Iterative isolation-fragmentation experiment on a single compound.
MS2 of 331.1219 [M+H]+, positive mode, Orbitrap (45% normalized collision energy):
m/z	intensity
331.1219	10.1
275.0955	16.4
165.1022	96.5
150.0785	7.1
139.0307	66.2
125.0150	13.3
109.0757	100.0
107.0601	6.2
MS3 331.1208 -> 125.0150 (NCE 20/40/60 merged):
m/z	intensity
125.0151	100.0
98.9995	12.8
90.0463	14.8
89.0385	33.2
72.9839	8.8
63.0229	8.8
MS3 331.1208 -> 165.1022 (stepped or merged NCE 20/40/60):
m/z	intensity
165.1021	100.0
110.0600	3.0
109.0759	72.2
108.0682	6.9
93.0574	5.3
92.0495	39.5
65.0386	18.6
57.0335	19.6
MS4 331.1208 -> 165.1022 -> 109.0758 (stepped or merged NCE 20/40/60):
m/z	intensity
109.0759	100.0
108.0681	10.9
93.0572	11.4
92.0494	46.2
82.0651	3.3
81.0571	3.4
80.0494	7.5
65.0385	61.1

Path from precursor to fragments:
C18H20ClN2O2+ -(C11H14N2O2)-> C7H6Cl+
C18H20ClN2O2+ -(C9H7ClO)-> C9H13N2O+ -(C3H4O)-> C6H9N2+
Elemental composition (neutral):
C18H19ClN2O2
Best-matching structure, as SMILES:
CCC(=O)Nc1ccc(NC(=O)CCc2ccccc2Cl)cc1
